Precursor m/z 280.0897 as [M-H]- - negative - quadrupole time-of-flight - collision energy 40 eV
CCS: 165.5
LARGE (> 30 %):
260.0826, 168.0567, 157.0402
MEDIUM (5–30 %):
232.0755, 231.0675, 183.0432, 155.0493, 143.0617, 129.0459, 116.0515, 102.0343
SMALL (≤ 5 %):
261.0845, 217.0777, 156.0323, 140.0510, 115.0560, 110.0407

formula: C16H12FN3O
smiles: O=C(Nc1ccccc1F)c1cc(-c2ccccc2)[nH]n1
